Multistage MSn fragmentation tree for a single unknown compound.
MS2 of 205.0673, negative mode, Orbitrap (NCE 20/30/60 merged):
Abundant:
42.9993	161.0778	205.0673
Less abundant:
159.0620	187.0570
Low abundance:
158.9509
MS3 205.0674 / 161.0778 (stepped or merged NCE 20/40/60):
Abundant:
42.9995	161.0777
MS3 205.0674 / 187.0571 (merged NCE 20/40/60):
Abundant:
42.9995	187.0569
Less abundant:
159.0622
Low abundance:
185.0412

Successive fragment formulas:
C10H10BO4-, minus CO2 gives C9H10BO2-
C10H10BO4-, minus H2O gives C10H8BO3-
ADDUCT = [M-H]-
FORMULA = C10H11BO4
SMILES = O=C(O)CCc1cccc2c1B(O)OC2
